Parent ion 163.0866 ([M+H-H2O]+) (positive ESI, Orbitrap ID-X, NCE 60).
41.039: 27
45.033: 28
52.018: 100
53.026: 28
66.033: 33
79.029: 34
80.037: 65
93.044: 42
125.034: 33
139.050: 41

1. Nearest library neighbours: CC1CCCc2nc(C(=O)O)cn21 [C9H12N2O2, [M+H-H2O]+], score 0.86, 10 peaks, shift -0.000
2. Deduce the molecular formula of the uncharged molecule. C9H12N2O2
3. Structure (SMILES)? CC1CCc2nc(C(=O)O)cn2C1
